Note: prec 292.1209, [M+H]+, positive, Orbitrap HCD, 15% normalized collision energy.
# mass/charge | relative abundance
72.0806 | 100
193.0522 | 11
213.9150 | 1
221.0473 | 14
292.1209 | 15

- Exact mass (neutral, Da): 291.1132
- Give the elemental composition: C13H14FN5O2
- Identify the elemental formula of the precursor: C13H15FN5O2+
- Major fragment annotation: 221.0473 C9H6FN4O2+; 193.0522 C8H6FN4O+; 72.0806 C4H10N+
- What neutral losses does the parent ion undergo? C4H9N (pyrrolidine) to 221.0473
- List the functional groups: amide, benzene ring, pyrrolidine, aryl fluoride
- Can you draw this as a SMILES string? O=C(NCC(=O)N1CCCC1)c1cc(F)cc2n[nH]nc12
